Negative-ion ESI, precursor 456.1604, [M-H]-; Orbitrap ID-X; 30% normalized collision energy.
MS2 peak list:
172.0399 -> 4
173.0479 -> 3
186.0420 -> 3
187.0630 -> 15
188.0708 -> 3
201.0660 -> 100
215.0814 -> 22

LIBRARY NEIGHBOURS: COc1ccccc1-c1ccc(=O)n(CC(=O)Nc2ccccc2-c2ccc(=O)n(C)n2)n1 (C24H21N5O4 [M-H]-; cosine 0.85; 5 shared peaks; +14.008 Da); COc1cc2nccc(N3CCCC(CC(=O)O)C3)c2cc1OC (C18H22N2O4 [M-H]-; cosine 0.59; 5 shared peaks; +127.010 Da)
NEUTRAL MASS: 457.1671
FORMULA: C23H27N3O5S
PRECURSOR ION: C23H26N3O5S-
FRAGMENTS: 201.0660 C11H9N2O2-
SMILES: COc1ccc(-c2ccc(=O)n(CCNS(=O)(=O)c3cc(C)c(OC)c(C)c3C)n2)cc1
